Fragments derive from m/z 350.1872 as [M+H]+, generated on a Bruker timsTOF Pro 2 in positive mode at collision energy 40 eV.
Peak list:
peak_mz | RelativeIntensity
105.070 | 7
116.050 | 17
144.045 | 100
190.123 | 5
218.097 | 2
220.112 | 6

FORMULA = C21H23N3O2
SMILES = c12cc[nH]c1cccc2C(=O)NCc1ccccc1CN1CCC(O)C1
